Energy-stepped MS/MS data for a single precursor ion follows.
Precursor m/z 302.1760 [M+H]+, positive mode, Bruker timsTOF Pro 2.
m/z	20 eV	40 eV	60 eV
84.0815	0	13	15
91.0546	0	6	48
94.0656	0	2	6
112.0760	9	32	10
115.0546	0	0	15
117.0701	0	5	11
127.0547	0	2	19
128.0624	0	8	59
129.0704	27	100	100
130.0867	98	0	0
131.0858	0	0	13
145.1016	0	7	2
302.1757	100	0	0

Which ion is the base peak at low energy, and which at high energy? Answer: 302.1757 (C18H24NO3+) and 129.0704 (C10H9+), respectively.
FORMULA	C18H23NO3
SMILES	O=C(O)C1CCN(C(=O)CC2CCc3ccccc3C2)CC1
